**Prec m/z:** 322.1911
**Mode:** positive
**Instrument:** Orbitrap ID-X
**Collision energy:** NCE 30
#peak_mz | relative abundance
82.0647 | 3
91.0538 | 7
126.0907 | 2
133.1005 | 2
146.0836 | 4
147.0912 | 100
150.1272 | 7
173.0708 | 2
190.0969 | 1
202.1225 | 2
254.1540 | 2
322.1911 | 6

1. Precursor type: [M+H]+
2. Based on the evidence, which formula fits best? C20H23N3O
3. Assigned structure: CC(CCc1ccccc1)NC(=O)Nc1cn(C)c2ccccc12
